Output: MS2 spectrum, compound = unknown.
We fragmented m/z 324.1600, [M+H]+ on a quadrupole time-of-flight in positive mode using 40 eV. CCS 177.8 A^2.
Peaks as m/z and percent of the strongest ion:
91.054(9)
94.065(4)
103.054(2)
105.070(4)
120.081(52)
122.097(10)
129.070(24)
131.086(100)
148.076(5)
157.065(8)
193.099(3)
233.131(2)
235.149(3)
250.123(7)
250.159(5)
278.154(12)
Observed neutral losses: CH2O2 (formic acid (or H2O + CO)) to 278.154, C3H6O2 (C3H6O2 (methyl acetate or propionic acid)) to 250.123
Neutral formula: C20H21NO3
Detected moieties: carboxylic acid; amide; benzene ring
Proposed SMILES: CC(C(=O)O)c1cccc(NC(=O)C2CCCc3ccccc32)c1
